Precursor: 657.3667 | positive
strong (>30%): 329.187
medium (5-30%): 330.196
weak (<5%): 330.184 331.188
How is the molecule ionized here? [2M+H]+
Determine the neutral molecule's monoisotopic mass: 328.1787
Q: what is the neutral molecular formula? C19H24N2O3
MS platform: Bruker timsTOF Pro 2
Energy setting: 20 eV
CCS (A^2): 253.3
